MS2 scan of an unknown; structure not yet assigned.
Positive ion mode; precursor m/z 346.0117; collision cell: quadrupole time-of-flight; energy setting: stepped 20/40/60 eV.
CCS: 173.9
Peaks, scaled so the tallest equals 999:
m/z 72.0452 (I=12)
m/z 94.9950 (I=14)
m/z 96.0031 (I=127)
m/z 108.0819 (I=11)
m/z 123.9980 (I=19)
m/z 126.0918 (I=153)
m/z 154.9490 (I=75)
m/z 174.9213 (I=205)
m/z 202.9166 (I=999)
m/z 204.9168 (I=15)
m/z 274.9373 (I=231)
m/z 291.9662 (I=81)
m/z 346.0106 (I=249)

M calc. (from [M+H]+): 346.0117 - 1.0073 = 345.0044 Da
The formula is C13H16BrNO3S (+2.9 ppm, RDBE 6).
Main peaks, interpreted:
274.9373 C9H8BrO3S+, loss of C4H9N
202.9166 C6H4BrOS+, loss of C7H13NO2
174.9213 C5H4BrS+, loss of C8H13NO3
126.0918 C7H12NO+, loss of C6H5BrO2S
96.0031 C5H4S+, loss of C8H13BrNO3
Verdict: O=C(CCS(=O)(=O)c1cccc(Br)c1)NC1CCC1 (formula C13H16BrNO3S).
